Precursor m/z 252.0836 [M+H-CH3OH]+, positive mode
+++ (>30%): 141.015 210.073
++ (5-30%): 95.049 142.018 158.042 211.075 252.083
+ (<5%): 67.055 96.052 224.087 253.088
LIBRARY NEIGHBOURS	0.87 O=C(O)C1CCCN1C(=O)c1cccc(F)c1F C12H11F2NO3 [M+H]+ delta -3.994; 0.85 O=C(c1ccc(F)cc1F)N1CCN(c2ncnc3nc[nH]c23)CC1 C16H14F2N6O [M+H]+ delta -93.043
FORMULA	C14H15F2NO3
SMILES	COC(=O)CC(NC(=O)c1ccc(F)cc1F)C1CC1
INSTRUMENT	Bruker timsTOF Pro 2
COLLISION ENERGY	20 eV
CCS	149.5
